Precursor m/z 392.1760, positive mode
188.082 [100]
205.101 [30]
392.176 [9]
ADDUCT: [M+H]+
NEUTRAL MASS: 391.1678
FORMULA: C18H25N5O3S
FRAGMENTS: 188.082 C10H10N3O+
SMILES: O=C(NCCc1cn2ccccc2n1)N1CCCC(N2CCCS2(=O)=O)C1
INSTRUMENT: Bruker timsTOF Pro 2
COLLISION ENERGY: 20 eV
CCS: 188.6
